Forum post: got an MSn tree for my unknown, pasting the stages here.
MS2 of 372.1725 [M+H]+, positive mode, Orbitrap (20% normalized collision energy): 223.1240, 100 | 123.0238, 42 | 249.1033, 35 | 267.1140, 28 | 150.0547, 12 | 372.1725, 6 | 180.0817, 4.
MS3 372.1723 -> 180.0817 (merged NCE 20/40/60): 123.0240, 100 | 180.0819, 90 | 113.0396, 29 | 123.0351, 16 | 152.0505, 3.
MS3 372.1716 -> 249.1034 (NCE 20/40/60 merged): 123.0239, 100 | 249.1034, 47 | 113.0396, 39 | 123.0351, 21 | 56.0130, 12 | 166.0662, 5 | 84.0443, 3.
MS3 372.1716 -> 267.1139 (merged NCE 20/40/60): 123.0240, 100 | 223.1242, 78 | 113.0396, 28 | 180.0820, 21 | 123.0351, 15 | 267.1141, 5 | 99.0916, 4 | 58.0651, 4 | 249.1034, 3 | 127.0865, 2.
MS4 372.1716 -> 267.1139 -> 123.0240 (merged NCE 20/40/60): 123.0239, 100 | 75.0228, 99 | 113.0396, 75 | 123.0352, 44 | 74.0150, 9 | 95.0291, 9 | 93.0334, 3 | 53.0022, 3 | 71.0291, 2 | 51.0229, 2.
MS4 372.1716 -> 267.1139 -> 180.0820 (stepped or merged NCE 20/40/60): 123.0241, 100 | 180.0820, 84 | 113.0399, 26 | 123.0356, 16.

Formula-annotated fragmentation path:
C20H23FN3O3+ -(C10H12N2O2)-> C10H11FNO+
C20H23FN3O3+ -(C7H9NO)-> C13H14FN2O2+
Formula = C20H22FN3O3
Smiles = COc1ccccc1NC(=O)N1CCCN(C(=O)c2cccc(F)c2)CC1
